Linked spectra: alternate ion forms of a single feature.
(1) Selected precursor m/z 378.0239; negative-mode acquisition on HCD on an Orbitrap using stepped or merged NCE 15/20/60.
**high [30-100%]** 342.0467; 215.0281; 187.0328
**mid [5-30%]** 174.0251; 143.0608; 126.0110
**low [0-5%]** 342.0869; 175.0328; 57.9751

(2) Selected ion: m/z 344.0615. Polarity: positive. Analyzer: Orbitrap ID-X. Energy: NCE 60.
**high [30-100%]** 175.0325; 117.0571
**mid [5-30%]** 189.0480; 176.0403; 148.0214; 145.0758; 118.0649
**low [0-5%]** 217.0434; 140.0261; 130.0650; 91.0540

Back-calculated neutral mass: 343.0545 from 378.0239 as [M+Cl]-; 343.0542 from 344.0615 as [M+H]+.
What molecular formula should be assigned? C17H14ClN3OS. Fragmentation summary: from the [M+Cl]- precursor, 342.0467 C17H13ClN3OS-; 215.0281 C11H7N2OS-; 187.0328 C10H7N2S-; 174.0251 C9H6N2S-; 126.0110 C6H5ClN-. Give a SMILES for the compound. O=C(CSc1ncc(-c2ccccc2)[nH]1)Nc1cccc(Cl)c1.
